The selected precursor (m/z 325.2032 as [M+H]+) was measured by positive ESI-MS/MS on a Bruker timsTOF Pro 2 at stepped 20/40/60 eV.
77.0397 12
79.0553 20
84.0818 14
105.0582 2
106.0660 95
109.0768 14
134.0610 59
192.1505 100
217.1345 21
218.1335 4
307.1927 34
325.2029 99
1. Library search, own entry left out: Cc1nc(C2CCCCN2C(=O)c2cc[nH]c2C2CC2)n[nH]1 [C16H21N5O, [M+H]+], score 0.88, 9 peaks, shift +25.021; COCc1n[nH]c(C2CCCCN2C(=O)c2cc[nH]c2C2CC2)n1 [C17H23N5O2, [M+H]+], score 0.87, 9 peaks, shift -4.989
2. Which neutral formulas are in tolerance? C19H24N4O (+2.8 ppm), C14H30FN2O3P (-5.8 ppm), C17H34Cl2O (-8.5 ppm); 23 CHNOPSFCl formulas within 10 ppm
3. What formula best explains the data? C19H24N4O
4. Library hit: N-{[1-(2-cyclopropyl-1H-pyrrole-3-carbonyl)pyrrolidin-2-yl]methyl}-6-methylpyridin-2-amine
5. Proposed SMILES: Cc1cccc(NCC2CCCN2C(=O)c2cc[nH]c2C2CC2)n1
